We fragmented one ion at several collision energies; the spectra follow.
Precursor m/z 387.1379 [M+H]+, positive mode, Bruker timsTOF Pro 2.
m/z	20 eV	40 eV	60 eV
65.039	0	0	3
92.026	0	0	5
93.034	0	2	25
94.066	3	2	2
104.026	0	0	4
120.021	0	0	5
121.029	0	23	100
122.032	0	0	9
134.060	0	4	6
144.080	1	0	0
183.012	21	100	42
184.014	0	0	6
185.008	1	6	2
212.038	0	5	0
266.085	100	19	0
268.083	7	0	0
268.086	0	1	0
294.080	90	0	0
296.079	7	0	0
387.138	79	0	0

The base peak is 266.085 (C13H16NO3S+) when the collision energy is low and 121.029 (C7H5O2+) when it is high.
fragments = 294.080 C14H16NO4S+, 266.085 C13H16NO3S+, 183.012 C8H7O3S+, 121.029 C7H5O2+, 93.034 C6H5O+
formula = C20H22N2O4S
smiles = CS(=O)(=O)c1ccc(C(=O)N2CCCC(C(=O)Nc3ccccc3)C2)cc1
